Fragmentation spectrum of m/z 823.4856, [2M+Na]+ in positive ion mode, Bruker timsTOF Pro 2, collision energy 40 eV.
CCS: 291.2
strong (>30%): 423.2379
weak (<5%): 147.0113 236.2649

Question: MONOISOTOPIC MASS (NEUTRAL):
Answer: 400.2474
Question: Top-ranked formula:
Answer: C22H32N4O3
